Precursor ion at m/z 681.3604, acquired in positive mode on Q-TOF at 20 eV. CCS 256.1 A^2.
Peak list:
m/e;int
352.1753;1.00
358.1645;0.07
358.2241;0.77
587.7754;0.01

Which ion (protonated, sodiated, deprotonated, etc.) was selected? [2M+Na]+. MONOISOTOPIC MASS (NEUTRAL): 329.1852. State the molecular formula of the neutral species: C17H23N5O2.
